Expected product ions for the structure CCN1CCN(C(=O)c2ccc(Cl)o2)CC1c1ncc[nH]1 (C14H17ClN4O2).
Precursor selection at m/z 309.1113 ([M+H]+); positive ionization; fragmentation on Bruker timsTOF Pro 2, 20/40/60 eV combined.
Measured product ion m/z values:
mass | Abundance | ion
309.112 | 13 | C14H18ClN4O2+
241.075 | 100 | C11H14ClN2O2+
212.036 | 4 | C9H9ClN2O2+
128.975 | 22 | C5H2ClO2+
112.100 | 38 | C6H12N2+
111.093 | 20 | C6H11N2+
97.077 | 16 | C5H9N2+
83.061 | 5 | C4H7N2+
72.985 | 2 | C3H2Cl+
69.046 | 4 | C3H5N2+
CCS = 168.6
